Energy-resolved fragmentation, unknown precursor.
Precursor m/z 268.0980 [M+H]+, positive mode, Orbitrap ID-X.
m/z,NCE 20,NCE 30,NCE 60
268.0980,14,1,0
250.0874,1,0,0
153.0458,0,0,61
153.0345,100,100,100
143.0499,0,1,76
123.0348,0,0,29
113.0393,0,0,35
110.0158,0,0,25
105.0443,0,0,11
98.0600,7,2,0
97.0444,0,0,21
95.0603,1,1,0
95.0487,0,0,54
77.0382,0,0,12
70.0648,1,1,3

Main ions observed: 153.0345 C8H6FO2+; 113.0393 C6H6FO+; 110.0158 C6H3FO+; 97.0444 C6H6F+; 77.0382 C6H5+. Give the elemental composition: C13H14FNO4. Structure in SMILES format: C(=O)(O)C1CCN(C(=O)c2ccc(F)c(OC)c2)C1.
